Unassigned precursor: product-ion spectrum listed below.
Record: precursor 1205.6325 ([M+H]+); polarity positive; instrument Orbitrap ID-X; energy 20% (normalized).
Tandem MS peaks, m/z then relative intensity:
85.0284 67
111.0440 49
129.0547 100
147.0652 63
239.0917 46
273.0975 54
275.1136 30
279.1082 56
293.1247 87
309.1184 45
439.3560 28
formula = C59H96O25
groups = ester, alcohol, glycoside, steroid-type tetracycle
smiles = C=C(C)C1CCC2(C(=O)OC3OC(COC4OC(CO)C(OC5OC(C)C(O)C(O)C5O)C(O)C4O)C(O)C(O)C3O)CCC3(C)C(CCC4C5(C)CCC(OC6OCC(O)C(O)C6OC6OC(C)C(O)C(O)C6O)C(C)(C)C5CCC43C)C12
name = Cussosaponin C
main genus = Pulsatilla
